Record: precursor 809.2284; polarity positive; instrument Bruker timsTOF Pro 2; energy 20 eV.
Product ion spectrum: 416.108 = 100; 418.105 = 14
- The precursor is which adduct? [2M+Na]+
- Which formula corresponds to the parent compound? C18H23N3O3S2
